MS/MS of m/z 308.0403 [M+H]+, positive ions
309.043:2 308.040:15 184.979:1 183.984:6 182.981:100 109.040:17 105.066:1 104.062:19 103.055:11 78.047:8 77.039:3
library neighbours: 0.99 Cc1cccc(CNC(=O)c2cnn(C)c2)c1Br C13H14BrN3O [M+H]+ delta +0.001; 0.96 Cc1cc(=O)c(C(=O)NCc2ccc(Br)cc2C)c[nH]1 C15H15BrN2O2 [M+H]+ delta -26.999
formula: C13H14BrN3O
fragments: 182.981 C8H8Br+; 109.040 C5H5N2O+; 104.062 C8H8+
diagnostic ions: 77.039 = phenyl
smiles: Cc1ccc(Br)cc1CNC(=O)c1cnn(C)c1
instrument: Bruker timsTOF Pro 2
collision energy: stepped 20/40/60 eV
ccs: 164.6
